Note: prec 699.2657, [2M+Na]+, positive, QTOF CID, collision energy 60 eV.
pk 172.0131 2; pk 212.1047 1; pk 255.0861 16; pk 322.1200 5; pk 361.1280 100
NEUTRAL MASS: 338.1379
FORMULA: C18H18N4O3
FRAGMENTS: 361.1280 C18H18N4NaO3+
SMILES: NC(=O)c1nccnc1C(=O)N1CCC2(CCc3ccccc3O2)C1
